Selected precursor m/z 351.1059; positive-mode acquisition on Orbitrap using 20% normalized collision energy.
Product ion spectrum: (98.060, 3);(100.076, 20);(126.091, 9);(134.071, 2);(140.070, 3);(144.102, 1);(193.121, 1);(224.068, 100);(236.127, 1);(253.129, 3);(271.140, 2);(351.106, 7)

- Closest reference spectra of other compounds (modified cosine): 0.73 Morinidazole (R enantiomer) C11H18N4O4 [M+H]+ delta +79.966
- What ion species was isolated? [M+H]+
- Give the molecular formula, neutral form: C11H19N4O7P
- What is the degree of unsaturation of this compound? 5
- Inferred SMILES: C1CN(CC(Cn2c([N+](=O)[O-])cnc2C)OP(=O)(O)O)CCO1
- Compound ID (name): Dextrorotation nimorazole phosphate ester
